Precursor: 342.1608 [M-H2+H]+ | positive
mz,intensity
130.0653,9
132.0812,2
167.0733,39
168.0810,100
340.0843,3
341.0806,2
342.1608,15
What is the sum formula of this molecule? C22H21N3O. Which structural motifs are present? amide; aniline nitrogen; benzene ring; pyridine. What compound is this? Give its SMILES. O=C(CN1CCc2ccccc21)NC(c1ccccc1)c1ccccn1. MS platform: Bruker timsTOF Pro 2. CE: stepped 20/40/60 eV. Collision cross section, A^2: 177.6.
